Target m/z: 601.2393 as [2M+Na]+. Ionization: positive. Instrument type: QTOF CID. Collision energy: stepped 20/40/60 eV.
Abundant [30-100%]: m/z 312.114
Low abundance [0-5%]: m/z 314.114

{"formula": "C15H19N3OS", "precursor_ion": "C30H38N6NaO2S2+"}
